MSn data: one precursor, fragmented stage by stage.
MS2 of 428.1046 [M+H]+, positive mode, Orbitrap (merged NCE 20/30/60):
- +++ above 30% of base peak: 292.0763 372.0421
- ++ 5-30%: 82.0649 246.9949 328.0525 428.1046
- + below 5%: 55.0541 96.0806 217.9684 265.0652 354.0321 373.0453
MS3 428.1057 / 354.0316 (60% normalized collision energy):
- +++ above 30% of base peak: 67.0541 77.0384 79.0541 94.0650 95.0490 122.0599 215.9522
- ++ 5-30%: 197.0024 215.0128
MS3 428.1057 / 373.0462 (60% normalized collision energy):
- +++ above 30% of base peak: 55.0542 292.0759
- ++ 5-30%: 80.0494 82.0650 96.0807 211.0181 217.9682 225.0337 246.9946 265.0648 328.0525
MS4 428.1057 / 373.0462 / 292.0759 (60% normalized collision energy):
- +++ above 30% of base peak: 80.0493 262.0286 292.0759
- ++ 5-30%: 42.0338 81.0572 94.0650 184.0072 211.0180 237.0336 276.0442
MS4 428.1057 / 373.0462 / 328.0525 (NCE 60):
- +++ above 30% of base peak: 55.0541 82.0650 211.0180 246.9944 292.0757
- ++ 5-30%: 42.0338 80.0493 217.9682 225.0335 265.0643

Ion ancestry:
C18H21Cl2FN5O2+, minus C4H10O gives C14H11Cl2FN5O+
Formula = C18H20Cl2FN5O2
Name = TERT-BUTYL 3-(2,7-DICHLORO-8-FLUOROPYRIDO[4,3-D]PYRIMIDIN-4-YL)-3,8-DIAZABICYCLO[3.2.1]OCTANE-8-CARBOXYLATE
Smiles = CC(C)(C)OC(=O)N1C2CCC1CN(c1nc(Cl)nc3c(F)c(Cl)ncc13)C2
